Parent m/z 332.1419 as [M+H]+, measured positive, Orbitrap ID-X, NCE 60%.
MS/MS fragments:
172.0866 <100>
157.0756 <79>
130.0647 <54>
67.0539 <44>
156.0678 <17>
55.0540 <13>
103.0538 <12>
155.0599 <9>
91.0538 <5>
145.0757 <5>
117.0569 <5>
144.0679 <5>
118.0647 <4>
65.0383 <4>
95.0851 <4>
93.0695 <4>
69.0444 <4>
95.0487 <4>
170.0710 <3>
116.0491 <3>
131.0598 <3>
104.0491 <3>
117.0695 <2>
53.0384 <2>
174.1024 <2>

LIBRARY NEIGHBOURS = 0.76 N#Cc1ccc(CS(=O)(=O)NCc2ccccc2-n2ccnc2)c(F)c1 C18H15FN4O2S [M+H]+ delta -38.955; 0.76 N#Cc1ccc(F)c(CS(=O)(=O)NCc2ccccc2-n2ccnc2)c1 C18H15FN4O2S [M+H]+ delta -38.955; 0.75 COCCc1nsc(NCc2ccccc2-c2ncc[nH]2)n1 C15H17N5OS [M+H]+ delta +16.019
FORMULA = C17H21N3O2S
FRAGMENTS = 172.0866 C10H10N3+; 157.0756 C10H9N2+; 156.0678 C10H8N2+; 67.0539 C5H7+; 55.0540 C4H7+
SMILES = O=S(=O)(CC1CC2(CC2)C1)NCc1ccccc1-n1ccnc1
